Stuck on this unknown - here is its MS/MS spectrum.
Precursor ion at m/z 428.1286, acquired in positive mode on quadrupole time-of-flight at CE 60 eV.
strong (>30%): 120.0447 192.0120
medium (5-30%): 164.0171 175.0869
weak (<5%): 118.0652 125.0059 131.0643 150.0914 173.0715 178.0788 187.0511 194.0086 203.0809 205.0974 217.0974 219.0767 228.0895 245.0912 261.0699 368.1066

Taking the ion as [M+H]+, the neutral mass is 428.1286 - 1.0073 = 427.1213 Da.
Exam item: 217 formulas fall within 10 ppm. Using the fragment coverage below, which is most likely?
C18H22FN3O6S 0.0 ppm, 100%
C14H21N9O3S2 +1.0 ppm, 100%
C11H22FN9O4S2 -1.6 ppm, 99%
C21H21N3O5S +2.6 ppm, 98%
Equally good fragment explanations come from C21H21N3O5S and C14H21N9O3S2. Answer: C21H21N3O5S, with +2.6 ppm error and RDBE 13.
So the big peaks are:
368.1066 C19H18N3O3S+, loss of C2H4O2
219.0767 C11H11N2O3+, loss of C10H11NO2S
217.0974 C12H13N2O2+, loss of C9H9NO3S
192.0120 C9H6NO2S+, loss of C12H16N2O3
175.0869 C10H11N2O+, loss of C11H11NO4S
164.0171 C8H6NOS+, loss of C13H16N2O4
120.0447 C7H6NO+, loss of C14H16N2O4S
Each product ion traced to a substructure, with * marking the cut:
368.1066 *c1cc(N2CCOCC2)ccc1NC(=O)c1csc(-c2ccc(C)o2)n1
219.0767 *Nc1ccc(N2CCOCC2)cc1C(=O)O*
192.0120 *C(=O)c1csc(-c2ccc(C)o2)n1
175.0869 *Nc1ccc(N2CCOCC2)cc1*
With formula C21H21N3O5S, the structure that explains the spectrum is C1COCCN1c1ccc(NC(=O)c2csc(-c3ccc(C)o3)n2)c(C(=O)OC)c1.
